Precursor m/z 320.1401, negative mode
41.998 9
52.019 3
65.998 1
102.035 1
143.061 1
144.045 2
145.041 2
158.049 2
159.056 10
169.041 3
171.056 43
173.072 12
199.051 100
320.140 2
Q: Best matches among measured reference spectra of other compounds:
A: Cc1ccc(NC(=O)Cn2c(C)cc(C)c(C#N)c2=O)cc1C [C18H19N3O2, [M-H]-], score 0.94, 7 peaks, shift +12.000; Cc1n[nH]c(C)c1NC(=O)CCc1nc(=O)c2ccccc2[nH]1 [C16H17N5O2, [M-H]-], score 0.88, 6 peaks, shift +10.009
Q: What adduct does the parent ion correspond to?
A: [M-H]-
Q: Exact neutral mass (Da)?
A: 321.1477
Q: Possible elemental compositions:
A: C9H17F2N9O2 (+0.2 ppm), C19H19N3O2 (-1.1 ppm), C10H21FN7O2P (-1.4 ppm), C14H20ClN7 (+1.6 ppm), C12H19N9S (-3.2 ppm); 17 CHNOPSFCl formulas within 5 ppm
Q: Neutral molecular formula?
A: C19H19N3O2
Q: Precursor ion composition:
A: C19H18N3O2-
Q: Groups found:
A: amide, benzene ring, pyrimidine
Q: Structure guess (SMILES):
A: CCc1ccccc1NC(=O)COc1nc(C)nc2ccccc12
Q: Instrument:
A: Orbitrap ID-X, MSn scans merged into one pseudo-MS2
Q: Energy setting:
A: stepped or merged NCE 20/30/40/60
